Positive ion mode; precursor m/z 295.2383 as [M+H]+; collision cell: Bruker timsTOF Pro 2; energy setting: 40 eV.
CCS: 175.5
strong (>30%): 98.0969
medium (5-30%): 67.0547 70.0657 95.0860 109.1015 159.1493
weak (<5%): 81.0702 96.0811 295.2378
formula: C17H30N2O2
smiles: CN1CCC(N(CCO)C(=O)CC2CC3CCC2C3)CC1
